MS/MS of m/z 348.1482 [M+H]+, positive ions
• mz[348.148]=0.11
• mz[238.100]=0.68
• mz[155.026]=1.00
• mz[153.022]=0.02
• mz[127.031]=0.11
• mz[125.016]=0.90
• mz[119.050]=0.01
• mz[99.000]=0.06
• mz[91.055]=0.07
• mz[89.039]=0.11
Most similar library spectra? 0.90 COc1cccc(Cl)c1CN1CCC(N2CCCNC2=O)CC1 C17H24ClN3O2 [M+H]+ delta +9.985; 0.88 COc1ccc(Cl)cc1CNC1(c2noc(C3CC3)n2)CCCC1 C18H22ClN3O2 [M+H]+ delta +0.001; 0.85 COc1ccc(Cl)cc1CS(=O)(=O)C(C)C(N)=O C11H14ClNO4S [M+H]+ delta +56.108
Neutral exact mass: 347.1401
Neutral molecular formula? C18H22ClN3O2
Fragment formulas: 238.100 C13H17ClNO+; 155.026 C8H8ClO+; 127.031 C7H8Cl+; 125.016 C7H6Cl+; 89.039 C7H5+
Diagnostic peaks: 125.016 = chlorobenzyl; 91.055 = benzyl/tropylium
Determine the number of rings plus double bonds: 9
Assigned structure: COc1cccc(Cl)c1CNC1(c2noc(C3CC3)n2)CCCC1
Instrument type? Bruker timsTOF Pro 2
CE: 20/40/60 eV combined
CCS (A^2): 179.5
